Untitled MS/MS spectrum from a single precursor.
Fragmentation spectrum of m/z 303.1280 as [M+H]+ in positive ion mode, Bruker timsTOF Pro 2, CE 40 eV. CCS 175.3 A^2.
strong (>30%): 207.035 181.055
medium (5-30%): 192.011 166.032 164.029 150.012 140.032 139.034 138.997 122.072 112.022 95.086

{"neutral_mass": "302.1201", "precursor_ion": "C15H19N4OS+", "fragments": "207.035 C8H7N4OS+, 181.055 C7H9N4S+, 164.029 C7H6N3S+, 139.034 C6H7N2S+, 95.086 C7H11+", "formula": "C15H18N4OS", "smiles": "c1c(-c2csc(NC(=O)CC3=CCCCC3)n2)cnn1C"}
